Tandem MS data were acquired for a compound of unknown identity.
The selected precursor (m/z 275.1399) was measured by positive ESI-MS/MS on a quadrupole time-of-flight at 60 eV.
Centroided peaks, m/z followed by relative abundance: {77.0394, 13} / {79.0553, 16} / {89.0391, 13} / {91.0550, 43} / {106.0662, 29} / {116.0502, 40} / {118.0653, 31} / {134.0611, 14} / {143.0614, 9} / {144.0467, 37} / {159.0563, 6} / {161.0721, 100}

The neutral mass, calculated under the [M+H]+ assumption, is 275.1399 - 1.0073 = 274.1326 Da.
10 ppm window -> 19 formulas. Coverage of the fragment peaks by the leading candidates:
C8H18N8OS +0.7 ppm, 56%
C15H18N2O3 +3.2 ppm, 90%
C13H15FN6 -5.8 ppm, 57%
C9H19N6O2P +7.0 ppm, 56%
C8H15FN8O2 +8.8 ppm, 89%
Most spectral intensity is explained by C15H18N2O3; it sits at +3.2 ppm with RDBE 8.
Peak-by-peak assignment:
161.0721 C9H9N2O+, loss of C6H10O2
159.0563 C9H7N2O+, loss of C6H12O2
144.0467 C9H6NO+, loss of C6H13NO2
143.0614 C9H7N2+, loss of C6H12O3
79.0553 C6H7+, loss of C9H12N2O3
77.0394 C6H5+, loss of C9H14N2O3; phenyl
The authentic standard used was 3-[(3-hydroxyoxan-3-yl)methyl]-8-methyl-3,4-dihydroquinazolin-4-one, C15H18N2O3, SMILES c12ncn(CC3(O)CCCOC3)c(=O)c1cccc2C.
Stereochemical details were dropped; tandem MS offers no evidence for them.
